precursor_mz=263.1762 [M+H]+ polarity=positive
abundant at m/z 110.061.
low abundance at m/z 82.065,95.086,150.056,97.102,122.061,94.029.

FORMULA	C15H22N2O2
FRAGMENTS	110.061 C6H8NO+
SMILES	Cc1ccc(OCC(=O)NC2CCC(C)CC2)cn1
INSTRUMENT	Bruker timsTOF Pro 2
COLLISION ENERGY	40 eV
CCS	171.0
